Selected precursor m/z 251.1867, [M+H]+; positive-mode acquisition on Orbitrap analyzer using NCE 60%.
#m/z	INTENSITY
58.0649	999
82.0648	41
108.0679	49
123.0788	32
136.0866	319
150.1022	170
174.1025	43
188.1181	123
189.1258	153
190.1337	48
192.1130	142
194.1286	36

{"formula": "C13H22N4O", "groups": "alcohol, tertiary amine, aniline nitrogen, pyrrolidine, pyrimidine", "smiles": "CCc1cc(N2CCC(O)(CN(C)C)C2)ncn1"}
